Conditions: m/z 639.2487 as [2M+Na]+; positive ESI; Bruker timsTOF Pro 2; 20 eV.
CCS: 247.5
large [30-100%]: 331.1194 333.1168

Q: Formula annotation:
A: C16H21ClN2O2
